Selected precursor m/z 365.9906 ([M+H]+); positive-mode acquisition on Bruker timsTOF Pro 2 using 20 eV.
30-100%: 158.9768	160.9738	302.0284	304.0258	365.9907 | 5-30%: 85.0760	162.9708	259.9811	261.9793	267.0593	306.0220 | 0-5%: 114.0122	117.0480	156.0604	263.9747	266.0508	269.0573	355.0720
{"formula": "C12H13Cl2N3O2S2", "smiles": "c1cc(CS(=O)(=O)c2nnc(NCCC)s2)c(Cl)cc1Cl"}
